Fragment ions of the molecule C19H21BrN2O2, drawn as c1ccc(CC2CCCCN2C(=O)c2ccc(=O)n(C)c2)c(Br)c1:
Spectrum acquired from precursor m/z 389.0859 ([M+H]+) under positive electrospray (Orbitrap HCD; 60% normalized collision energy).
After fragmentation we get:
84.0806	100	C5H10N+
95.0126	12
109.0521	37	C6H7NO+
110.0599	12	C6H8NO+
136.0392	77	C7H6NO2+
138.0549	59	C7H8NO2+
168.9648	14	C7H6Br+
252.0385	12	C12H15BrN+
